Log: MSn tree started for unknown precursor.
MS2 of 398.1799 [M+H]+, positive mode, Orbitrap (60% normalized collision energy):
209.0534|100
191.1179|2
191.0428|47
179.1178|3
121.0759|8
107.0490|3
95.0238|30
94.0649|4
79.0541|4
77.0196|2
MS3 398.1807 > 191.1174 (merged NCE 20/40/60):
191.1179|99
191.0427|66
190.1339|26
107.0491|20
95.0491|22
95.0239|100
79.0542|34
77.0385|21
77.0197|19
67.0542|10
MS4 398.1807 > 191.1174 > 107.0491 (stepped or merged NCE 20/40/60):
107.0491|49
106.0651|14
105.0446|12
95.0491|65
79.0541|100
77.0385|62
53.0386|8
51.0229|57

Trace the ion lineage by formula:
C18H23F3N5O2+ -(C7H8F3N3O)-> C11H15N2O+ -(C4H8N2)-> C7H7O+
FORMULA	C18H22F3N5O2
SMILES	CC(C)c1nnc(C23CCC2CCN3C(=O)c2ccn(CCC(F)(F)F)n2)o1
